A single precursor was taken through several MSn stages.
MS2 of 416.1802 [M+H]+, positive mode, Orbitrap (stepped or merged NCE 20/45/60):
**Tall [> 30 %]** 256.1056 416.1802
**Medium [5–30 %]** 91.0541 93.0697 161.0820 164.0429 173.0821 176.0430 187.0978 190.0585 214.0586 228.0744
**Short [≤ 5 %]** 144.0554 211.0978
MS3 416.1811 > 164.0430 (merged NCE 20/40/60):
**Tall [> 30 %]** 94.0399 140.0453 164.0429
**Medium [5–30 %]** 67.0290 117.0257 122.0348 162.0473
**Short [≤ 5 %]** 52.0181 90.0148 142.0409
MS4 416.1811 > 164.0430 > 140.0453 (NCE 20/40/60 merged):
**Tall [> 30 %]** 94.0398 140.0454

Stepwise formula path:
C20H21F3N7+ -(C15H16N4)-> C5H5F3N3+
Q: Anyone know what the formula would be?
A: C20H20F3N7
Q: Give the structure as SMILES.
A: Cc1nc(N2CC3CC(C)N(c4nccc(C(F)(F)F)n4)C3C2)c2ccncc2n1
